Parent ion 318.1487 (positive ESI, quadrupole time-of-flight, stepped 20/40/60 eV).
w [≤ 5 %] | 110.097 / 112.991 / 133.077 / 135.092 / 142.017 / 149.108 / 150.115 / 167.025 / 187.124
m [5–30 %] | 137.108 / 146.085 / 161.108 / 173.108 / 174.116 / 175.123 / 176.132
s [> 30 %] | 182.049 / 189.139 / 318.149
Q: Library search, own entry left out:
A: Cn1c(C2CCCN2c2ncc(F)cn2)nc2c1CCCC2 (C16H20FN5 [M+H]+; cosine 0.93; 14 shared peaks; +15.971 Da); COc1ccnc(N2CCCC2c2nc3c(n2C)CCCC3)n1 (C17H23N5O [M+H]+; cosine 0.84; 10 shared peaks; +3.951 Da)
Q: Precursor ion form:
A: [M+H]+
Q: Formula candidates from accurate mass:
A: C16H20ClN5 (+2.2 ppm), C14H19N7S (-2.7 ppm), C16H19F4NO (+3.6 ppm), C14H16FN7O (+4.4 ppm), C13H24ClN5S (-8.4 ppm); 42 CHNOPSFCl formulas within 10 ppm
Q: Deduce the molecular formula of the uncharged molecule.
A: C16H20ClN5
Q: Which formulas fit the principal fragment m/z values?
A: 189.139 C12H17N2+; 182.049 C8H9ClN3+; 174.116 C11H14N2+; 161.108 C10H13N2+; 137.108 C8H13N2+
Q: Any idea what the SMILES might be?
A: Cn1c(C2CCCN2c2ncc(Cl)cn2)nc2c1CCCC2
